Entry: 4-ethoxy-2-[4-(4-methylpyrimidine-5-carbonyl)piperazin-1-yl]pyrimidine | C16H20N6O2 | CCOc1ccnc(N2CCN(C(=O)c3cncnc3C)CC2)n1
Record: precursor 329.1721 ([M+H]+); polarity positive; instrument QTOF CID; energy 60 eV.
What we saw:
strong (>30%): 93.0451 121.0403
medium (5-30%): 95.0245 136.0510 138.0672
weak (<5%): 66.0338 94.0291 96.0449 108.0565 112.0512 124.0515 162.0670 164.0833
Collision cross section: 181.3
